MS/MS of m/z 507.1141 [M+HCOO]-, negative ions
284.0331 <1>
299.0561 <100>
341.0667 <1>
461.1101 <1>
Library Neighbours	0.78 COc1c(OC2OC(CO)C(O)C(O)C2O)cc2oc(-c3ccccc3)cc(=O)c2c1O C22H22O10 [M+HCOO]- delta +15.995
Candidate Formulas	C20H24F2O8S (-0.2 ppm), C22H22O11 (-0.7 ppm), C14H27Cl2F3N2O7 (+2.5 ppm), C26H22O6S (+4.7 ppm); 181 CHNOPSFCl formulas within 5 ppm
Formula	C22H22O11
Class	Phenylpropanoids and polyketides / Flavonoids
Np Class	Shikimates and Phenylpropanoids; Flavonoids
Groups	phenol, alcohol, methoxy, glycoside, benzene ring
Smiles	COc1ccc(-c2cc(=O)c3c(O)cc(OC4OC(CO)C(O)C(O)C4O)cc3o2)cc1O
Reported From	Ferulopsis hystrix, Galium verum, Galium mollugo and 1 more
Instrument	Orbitrap ID-X
Collision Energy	20% (normalized)
